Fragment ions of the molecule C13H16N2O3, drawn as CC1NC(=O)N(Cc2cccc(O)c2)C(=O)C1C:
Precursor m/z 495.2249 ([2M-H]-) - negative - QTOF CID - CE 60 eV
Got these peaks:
247.1087 11
204.1033 100
148.0766 24
148.0403 9
141.0674 47
Ion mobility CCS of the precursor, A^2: 198.1
